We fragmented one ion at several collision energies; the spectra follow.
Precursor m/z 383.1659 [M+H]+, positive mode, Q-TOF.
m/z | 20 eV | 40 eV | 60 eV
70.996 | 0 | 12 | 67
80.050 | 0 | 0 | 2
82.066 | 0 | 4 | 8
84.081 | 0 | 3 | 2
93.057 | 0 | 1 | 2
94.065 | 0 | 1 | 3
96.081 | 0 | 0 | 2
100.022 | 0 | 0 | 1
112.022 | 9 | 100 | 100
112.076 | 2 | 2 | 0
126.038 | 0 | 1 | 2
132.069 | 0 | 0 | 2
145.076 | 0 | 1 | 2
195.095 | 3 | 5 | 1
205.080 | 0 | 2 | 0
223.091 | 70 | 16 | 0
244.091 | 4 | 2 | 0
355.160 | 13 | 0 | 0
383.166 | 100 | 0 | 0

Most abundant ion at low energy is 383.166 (C19H23N6OS+); at high energy it is 112.022 (C5H6NS+).
Question: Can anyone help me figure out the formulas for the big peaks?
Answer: 223.091 C11H15N2OS+, 112.022 C5H6NS+
Question: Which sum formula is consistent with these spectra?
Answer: C19H22N6OS
Question: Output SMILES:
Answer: n1nccn1-c1cccc(NC(=O)C2CCN(Cc3csc(C)n3)CC2)c1
